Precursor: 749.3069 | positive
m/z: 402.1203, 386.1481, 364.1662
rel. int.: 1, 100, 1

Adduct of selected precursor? [2M+Na]+
Molecular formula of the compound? C21H21N3O3
Formula, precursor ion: C42H42N6NaO6+
What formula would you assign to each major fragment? 386.1481 C21H21N3NaO3+
Instrument: Bruker timsTOF Pro 2
Which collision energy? 40 eV
CCS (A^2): 271.4
